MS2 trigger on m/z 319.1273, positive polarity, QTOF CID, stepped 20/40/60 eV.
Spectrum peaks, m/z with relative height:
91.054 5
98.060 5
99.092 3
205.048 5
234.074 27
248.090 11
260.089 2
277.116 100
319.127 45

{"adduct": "[M+H]+", "neutral_mass": "318.1191", "precursor_ion": "C14H18F3N2O3+", "fragments": "277.116 C12H16F3N2O2+, 248.090 C11H13F3NO2+, 234.074 C10H11F3NO2+, 205.048 C9H8F3O2+, 98.060 C5H8NO+, 91.054 C7H7+", "formula": "C14H17F3N2O3", "rdbe": "6", "smiles": "O=C1CCN(CCOc2ccc(OC(F)(F)F)cc2)CCN1", "name": "1-{2-[4-(trifluoromethoxy)phenoxy]ethyl}-1,4-diazepan-5-one"}
